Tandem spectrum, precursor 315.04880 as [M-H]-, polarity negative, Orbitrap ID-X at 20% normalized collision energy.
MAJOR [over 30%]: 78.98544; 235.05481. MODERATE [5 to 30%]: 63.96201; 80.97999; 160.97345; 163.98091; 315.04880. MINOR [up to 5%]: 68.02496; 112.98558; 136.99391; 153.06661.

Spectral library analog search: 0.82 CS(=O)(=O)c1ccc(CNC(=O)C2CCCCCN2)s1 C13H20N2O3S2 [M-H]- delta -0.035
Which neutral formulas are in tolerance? C11H16Cl2F2N2O2 (+1.2 ppm), C15H15F3S2 (-2.1 ppm), C9H9FN6O6 (-2.2 ppm), C12H16N2O4S2 (+2.9 ppm); 42 CHNOPSFCl formulas within 5 ppm
Empirical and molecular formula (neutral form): C12H16N2O4S2
Identify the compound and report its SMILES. CS(=O)(=O)c1cc(C(=O)NCC(=O)N2CCCC2)cs1
